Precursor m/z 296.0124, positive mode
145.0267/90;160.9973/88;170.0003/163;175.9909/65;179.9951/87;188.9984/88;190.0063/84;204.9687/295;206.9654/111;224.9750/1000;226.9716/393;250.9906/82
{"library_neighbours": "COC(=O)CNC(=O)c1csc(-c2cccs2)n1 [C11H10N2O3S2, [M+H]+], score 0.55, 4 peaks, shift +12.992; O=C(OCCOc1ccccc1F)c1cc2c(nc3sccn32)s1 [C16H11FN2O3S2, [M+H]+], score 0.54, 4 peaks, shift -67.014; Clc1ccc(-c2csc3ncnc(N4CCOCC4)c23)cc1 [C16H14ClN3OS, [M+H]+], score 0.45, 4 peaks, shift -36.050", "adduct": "[M+H]+", "formula": "C11H9ClF3NOS", "groups": "nitrile; benzene ring; trifluoromethyl; aryl chloride", "smiles": "N#CCCCS(=O)c1ccc(Cl)c(C(F)(F)F)c1", "instrument": "Bruker timsTOF Pro 2", "collision_energy": "stepped 20/40/60 eV", "ccs": "158.8"}
